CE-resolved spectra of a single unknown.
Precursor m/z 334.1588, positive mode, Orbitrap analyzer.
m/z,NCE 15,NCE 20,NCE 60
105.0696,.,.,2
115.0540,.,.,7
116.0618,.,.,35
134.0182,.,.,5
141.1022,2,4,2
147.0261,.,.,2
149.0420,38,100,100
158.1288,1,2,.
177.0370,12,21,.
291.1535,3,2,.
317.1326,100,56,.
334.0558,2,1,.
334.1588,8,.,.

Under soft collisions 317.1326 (C17H21N2O2S+) leads; under hard collisions 149.0420 (C9H9S+) leads.
Adduct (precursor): [M+H]+. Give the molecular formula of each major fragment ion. 317.1326 C17H21N2O2S+; 177.0370 C10H9OS+; 149.0420 C9H9S+; 116.0618 C9H8+. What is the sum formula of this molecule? C17H23N3O2S. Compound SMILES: S1CCC(C(=O)N2CCCC(CNC(N)=O)C2)c2ccccc21.
